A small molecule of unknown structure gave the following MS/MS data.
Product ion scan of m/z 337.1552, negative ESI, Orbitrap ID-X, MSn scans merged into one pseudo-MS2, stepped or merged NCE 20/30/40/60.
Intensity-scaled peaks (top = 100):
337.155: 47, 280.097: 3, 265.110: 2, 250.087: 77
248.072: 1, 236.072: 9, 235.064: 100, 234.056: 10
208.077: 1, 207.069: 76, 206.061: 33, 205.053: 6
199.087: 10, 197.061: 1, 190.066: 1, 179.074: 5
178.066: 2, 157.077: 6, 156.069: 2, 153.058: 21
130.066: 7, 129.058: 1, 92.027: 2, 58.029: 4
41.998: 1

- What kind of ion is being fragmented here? [M-H]-
- Determine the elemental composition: C20H22N2O3
- Structure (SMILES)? COc1cccc(C(CNC(C)=O)c2c[nH]c3ccccc23)c1OC
